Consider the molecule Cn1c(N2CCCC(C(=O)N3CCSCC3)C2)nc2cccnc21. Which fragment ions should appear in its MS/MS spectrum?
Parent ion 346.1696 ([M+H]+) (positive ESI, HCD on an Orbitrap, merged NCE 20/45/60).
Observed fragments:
346.169: 100%
243.124: 99%
150.066: 40%
94.065: 18%
67.054: 18%
53.039: 6%
187.098: 5%
42.034: 4%
198.095: 4%
225.114: 4%
215.129: 3%
95.049: 3%
